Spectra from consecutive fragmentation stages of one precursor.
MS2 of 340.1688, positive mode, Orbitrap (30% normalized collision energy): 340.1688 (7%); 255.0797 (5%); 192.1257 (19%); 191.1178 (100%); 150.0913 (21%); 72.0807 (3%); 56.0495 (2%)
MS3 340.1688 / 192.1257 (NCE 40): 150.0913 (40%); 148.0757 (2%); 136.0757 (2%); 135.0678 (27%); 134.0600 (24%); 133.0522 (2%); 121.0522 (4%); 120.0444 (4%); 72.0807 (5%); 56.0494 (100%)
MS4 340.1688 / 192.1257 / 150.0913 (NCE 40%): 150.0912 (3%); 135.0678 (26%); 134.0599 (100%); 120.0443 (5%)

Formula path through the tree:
C16H26N3O3S+, minus C5H10NO2S gives C11H16N2O+, minus C2H4N gives C9H12NO+
adduct: [M+H]+
formula: C16H25N3O3S
smiles: COc1ccccc1N1CCN(S(=O)(=O)N2CCC(C)C2)CC1
